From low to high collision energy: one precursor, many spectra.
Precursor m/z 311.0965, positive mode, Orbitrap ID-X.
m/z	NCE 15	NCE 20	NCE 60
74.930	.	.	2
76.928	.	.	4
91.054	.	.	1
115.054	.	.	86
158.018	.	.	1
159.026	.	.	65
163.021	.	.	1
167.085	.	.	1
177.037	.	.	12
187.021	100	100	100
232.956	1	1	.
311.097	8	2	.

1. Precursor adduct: [M+H]+
2. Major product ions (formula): 187.021 C11H7OS+; 159.026 C10H7S+
3. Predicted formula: C16H14N4OS
4. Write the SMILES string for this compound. O=C(c1ccc(-c2cccs2)cc1)N1CC(n2ccnn2)C1
